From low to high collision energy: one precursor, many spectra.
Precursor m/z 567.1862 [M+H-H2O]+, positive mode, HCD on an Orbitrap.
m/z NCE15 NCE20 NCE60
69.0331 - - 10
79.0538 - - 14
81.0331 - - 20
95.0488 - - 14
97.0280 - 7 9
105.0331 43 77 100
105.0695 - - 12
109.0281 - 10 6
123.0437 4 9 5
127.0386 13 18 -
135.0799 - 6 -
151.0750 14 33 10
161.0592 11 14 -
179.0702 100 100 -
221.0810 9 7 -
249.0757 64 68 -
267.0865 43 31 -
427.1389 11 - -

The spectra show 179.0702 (C10H11O3+) as the strongest signal at low energy, with 105.0331 (C7H5O+) taking its place at high energy.
- Peak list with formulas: 427.1389 C23H23O8+; 267.0865 C13H15O6+; 249.0757 C13H13O5+; 179.0702 C10H11O3+; 161.0592 C10H9O2+; 151.0750 C9H11O2+; 127.0386 C6H7O3+; 105.0695 C8H9+
- Neutral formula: C30H32O12
- Identify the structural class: Lipids and lipid-like molecules > Prenol lipids > Terpene glycosides
- State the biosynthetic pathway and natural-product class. Terpenoids; Monoterpenoids
- SMILES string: C12(OC3OC(COC(=O)c4ccccc4)C(O)C(O)C3O)CC3C4(O)CC1(C)OC(O4)C32COC(=O)c1ccccc1
- Known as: Benzoylpaeoniflorin
